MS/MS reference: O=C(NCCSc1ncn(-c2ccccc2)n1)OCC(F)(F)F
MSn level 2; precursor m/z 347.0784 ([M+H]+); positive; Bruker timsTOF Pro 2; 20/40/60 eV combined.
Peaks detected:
m/z|height|assignment
70.029|3|C3H4NO+
83.011|31|C2H2F3+
106.046|12|C4H6F2N+
119.061|7|
126.053|3|C4H7F3N+
127.037|7|
150.036|2|C5H6F2NO2+
170.043|100|C5H7F3NO2+
178.044|39|C8H8N3S+
180.040|2|
247.066|6|
347.079|33|C13H14F3N4O2S+
